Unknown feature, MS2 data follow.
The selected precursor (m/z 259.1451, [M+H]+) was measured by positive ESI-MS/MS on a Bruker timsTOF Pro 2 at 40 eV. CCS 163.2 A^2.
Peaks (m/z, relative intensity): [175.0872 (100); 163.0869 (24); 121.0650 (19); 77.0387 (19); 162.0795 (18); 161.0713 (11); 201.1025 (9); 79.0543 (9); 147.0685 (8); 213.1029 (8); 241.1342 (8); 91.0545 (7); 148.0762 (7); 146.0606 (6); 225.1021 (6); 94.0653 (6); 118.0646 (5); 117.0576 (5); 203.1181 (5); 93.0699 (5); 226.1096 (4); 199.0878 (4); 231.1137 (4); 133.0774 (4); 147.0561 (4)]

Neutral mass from [M+H]+: 259.1451 - 1.0073 = 258.1378 Da.
The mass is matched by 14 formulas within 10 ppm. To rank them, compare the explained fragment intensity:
C15H18N2O2 +3.9 ppm, 98%
C8H15FN8O +9.8 ppm, 97%
C10H19ClN6 +7.2 ppm, 89%
C6H20FN6O2P +3.4 ppm, 87%
C13H23O3P -2.5 ppm, 34%
Fragment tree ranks C15H18N2O2 first (+3.9 ppm, RDBE 8).
Annotated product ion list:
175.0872 C10H11N2O+, loss of C5H8O
163.0869 C9H11N2O+, loss of C6H8O
162.0795 C9H10N2O+, loss of C6H9O
161.0713 C9H9N2O+, loss of C6H10O
77.0387 C6H5+, loss of C9H14N2O2; phenyl
Confirmed: Cc1cc(C)c2oc(N3CC(O)C4(CC4)C3)nc2c1 (C15H18N2O2).
